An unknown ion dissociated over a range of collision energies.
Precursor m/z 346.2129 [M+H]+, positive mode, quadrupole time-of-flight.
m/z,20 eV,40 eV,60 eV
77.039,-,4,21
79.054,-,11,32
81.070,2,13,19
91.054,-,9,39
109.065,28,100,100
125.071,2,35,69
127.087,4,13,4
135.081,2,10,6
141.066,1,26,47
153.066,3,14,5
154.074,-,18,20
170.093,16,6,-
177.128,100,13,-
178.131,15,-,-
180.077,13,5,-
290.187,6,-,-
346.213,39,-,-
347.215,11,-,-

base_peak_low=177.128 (C12H17O+); base_peak_high=109.065 (C7H9O+)
Can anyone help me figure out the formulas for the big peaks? 180.077 C8H10N3O2+; 177.128 C12H17O+; 170.093 C7H12N3O2+; 154.074 C7H10N2O2+; 153.066 C7H9N2O2+; 141.066 C6H9N2O2+; 135.081 C9H11O+; 127.087 C6H11N2O+. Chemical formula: C19H27N3O3. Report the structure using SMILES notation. CCc1ccc(C2CCCCCN2Cc2cc(=O)n(C)c(=O)n2C)o1.
